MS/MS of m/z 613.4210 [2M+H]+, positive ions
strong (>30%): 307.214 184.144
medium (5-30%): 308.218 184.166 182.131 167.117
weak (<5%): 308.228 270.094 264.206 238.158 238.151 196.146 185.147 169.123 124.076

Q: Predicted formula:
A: C16H26N4O2
Q: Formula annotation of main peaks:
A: 307.214 C16H27N4O2+, 196.146 C10H18N3O+, 184.144 C9H18N3O+, 167.117 C9H15N2O+, 124.076 C7H10NO+
Q: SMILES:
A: CCCc1ncc(CNC(=O)N2CCC3(CCN(C)C3)C2)o1
Q: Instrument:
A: Bruker timsTOF Pro 2
Q: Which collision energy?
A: 40 eV
Q: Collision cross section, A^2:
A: 239.8
